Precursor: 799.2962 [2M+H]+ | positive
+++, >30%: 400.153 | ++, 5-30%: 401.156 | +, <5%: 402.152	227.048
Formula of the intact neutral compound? C19H26ClNO6. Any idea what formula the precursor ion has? C38H53Cl2N2O12+. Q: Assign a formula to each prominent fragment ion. 400.153 C19H27ClNO6+; 227.048 C11H12ClO3+. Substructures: carboxylic acid; amide; methoxy; benzene ring; aryl chloride. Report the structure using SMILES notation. COc1cc(C(=O)N(CCC(=O)O)C2CCOCC2)cc(Cl)c1OC(C)C. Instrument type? Bruker timsTOF Pro 2. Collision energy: 20 eV. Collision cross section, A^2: 270.8.
